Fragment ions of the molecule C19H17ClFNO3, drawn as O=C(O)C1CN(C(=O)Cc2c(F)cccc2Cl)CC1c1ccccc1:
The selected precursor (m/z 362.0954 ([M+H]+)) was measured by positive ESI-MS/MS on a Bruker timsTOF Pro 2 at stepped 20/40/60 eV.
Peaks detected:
{117.0706 = 13 / 129.0701 = 22 = C10H9+ / 143.0065 = 100 = C7H5ClF+ / 145.0654 = 26 / 174.0920 = 39 / 192.1024 = 36 = C11H14NO2+ / 362.0959 = 69 = C19H18ClFNO3+}
